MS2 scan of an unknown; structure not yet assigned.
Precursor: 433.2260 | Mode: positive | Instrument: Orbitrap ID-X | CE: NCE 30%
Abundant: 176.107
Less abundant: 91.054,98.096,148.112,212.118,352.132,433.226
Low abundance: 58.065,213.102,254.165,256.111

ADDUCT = [M+H]+
FORMULA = C22H32N4O3S
SMILES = Cc1nn(Cc2ccc(C(=O)NC(C)C)cc2)c(C)c1S(=O)(=O)N1CCC(C)CC1
NAME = 4-({3,5-DIMETHYL-4-[(4-METHYLPIPERIDIN-1-YL)SULFONYL]-1H-PYRAZOL-1-YL}METHYL)-N-(PROPAN-2-YL)BENZAMIDE
